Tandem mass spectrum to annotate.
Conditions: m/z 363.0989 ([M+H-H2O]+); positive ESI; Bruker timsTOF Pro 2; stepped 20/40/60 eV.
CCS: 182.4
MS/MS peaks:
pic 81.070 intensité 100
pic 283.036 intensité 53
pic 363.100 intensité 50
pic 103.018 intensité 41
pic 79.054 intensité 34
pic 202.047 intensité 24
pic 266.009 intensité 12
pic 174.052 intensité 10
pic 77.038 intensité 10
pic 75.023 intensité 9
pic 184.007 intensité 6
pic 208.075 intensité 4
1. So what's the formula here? C15H19F3N2O4S
2. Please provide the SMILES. O=C(NCC(F)(F)F)c1ccc(S(=O)(=O)NC2CCC(O)CC2)cc1
